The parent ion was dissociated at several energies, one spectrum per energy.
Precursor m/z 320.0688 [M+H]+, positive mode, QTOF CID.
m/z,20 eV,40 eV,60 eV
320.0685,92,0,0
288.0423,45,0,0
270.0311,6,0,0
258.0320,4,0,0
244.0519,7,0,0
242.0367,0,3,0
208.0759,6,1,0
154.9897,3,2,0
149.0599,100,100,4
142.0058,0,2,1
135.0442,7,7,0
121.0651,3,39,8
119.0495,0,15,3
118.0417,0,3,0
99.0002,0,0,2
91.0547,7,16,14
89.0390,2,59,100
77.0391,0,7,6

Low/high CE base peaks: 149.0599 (C9H9O2+) / 89.0390 (C7H5+).
formula: C16H14ClNO4
smiles: COCc1cccc(C(=O)Nc2ccc(C(=O)O)c(Cl)c2)c1
